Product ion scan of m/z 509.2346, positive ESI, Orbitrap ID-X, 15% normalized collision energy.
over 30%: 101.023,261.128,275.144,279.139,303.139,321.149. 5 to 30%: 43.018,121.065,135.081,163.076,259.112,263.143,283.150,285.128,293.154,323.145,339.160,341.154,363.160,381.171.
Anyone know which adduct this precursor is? [M+H]+
Provide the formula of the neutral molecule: C27H34F2O7
Which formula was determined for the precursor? C27H35F2O7+
Assign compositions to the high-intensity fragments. 321.149 C18H22FO4+, 279.139 C16H20FO3+, 101.023 C4H5O3+
The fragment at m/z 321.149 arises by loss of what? C9H13FO3
Which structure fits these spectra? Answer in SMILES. CCCC(=O)OC1(C(=O)COC(C)=O)CCC2C3CC(F)C4=CC(=O)C=CC4(C)C3(F)C(O)CC21C
Compound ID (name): difluprednate
